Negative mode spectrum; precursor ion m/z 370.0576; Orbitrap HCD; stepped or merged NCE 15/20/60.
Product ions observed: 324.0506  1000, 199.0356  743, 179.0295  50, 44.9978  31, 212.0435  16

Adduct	[M+HCOO]-
Neutral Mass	325.0594
Precursor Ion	C16H12ClF3N3O2-
Fragments	324.0506 C15H10ClF3N3-
Neutral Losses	CH2O2 (formic acid from the adduct) to 324.0506
Formula	C15H11ClF3N3
Rdbe	10
Class	Organoheterocyclic compounds / Benzimidazoles
Groups	aniline nitrogen, benzene ring, imidazole, trifluoromethyl, aryl chloride
Smiles	Nc1nc2cc(C(F)(F)F)ccc2n1Cc1ccc(Cl)cc1
